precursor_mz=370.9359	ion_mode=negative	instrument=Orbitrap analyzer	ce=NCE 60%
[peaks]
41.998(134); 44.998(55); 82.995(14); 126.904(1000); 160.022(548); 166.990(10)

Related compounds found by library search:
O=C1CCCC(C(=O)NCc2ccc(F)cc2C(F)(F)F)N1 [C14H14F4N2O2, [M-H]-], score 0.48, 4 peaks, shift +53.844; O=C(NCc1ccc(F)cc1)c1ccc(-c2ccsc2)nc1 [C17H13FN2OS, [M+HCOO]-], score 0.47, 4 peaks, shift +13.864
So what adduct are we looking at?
[M-H]-
Proposed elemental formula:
C12H9IN2O2S
Q: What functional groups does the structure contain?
amide; benzene ring; thiophene
Structure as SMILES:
O=C(NNC(=O)c1ccccc1I)c1cccs1
Record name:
2-iodo-N'-(2-thienylcarbonyl)benzohydrazide
